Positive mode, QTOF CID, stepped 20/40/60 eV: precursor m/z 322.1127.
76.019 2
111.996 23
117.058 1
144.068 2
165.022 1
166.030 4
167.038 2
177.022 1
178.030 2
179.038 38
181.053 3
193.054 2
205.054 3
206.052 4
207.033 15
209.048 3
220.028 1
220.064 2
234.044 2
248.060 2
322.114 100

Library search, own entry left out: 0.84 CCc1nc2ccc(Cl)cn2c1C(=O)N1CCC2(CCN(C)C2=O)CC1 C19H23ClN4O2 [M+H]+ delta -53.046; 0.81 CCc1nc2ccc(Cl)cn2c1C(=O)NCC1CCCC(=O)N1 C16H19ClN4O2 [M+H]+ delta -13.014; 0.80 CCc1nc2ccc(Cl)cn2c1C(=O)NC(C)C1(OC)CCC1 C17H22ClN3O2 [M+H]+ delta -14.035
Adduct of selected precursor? [M+H]+
Candidate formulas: C13H18ClF2N3O2 (-0.4 ppm), C8H15F4N5O4 (-1.8 ppm), C16H17ClFN3O (+3.1 ppm), C9H19N7O2S2 (+3.9 ppm); 50 CHNOPSFCl formulas within 10 ppm
Identify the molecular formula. C16H17ClFN3O
What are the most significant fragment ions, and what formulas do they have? 207.033 C10H8ClN2O+
Ring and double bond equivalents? 9
Structure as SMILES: CCc1nc2ccc(Cl)cn2c1C(=O)N1CC2C(CF)C2C1
